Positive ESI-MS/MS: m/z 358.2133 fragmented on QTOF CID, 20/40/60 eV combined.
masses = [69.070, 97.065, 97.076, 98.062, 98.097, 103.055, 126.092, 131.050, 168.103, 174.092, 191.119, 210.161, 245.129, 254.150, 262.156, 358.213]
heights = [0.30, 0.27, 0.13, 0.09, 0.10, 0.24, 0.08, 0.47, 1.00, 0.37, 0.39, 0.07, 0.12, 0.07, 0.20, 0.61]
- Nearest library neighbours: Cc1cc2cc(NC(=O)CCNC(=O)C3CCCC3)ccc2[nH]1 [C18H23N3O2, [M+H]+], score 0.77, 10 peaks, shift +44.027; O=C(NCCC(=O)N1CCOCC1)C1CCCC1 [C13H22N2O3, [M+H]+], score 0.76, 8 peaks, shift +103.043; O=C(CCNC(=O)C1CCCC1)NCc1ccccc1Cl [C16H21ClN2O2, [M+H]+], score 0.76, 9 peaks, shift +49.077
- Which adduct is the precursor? [M+H]+
- Possible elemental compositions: C20H27N3O3 (+2.2 ppm), C17H31ClF3NO (+3.9 ppm), C15H33FNO5P (-5.6 ppm); 41 CHNOPSFCl formulas within 10 ppm
- Predicted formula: C20H27N3O3
- Translate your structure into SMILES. O=C1CC(c2ccccc2)N(C(=O)CCNC(=O)C2CCCC2)CCN1
- Compound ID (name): N-[3-oxo-3-(5-oxo-7-phenyl-1,4-diazepan-1-yl)propyl]cyclopentanecarboxamide
